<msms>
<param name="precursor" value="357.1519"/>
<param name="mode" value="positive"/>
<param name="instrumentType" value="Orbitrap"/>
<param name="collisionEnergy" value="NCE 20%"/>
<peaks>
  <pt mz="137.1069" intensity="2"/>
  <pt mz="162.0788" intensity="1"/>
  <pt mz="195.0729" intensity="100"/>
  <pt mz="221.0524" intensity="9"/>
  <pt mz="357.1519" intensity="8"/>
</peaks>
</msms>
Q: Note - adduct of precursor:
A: [M+H]+
Q: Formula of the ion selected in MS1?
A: C19H19F2N4O+
Q: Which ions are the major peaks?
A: 221.0524 C11H7F2N2O+; 195.0729 C10H9F2N2+
Q: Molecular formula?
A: C19H18F2N4O
Q: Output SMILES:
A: Cc1cc(NC(=O)Nc2ccc(N(C)C)cc2)c2cc(F)cc(F)c2n1
